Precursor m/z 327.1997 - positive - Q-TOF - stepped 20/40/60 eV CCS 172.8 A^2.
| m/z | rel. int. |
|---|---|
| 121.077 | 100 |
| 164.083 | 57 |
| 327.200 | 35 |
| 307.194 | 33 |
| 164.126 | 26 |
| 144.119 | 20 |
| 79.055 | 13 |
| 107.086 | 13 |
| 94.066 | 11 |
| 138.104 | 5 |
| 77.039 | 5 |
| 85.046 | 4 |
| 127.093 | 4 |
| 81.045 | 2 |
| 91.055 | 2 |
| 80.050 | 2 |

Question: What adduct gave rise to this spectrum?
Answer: [M+H]+
Question: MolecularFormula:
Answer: C16H24F2N4O
Question: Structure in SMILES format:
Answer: C1CC(CCNC(=O)NC2CCc3cn[nH]c3C2)CCC1(F)F
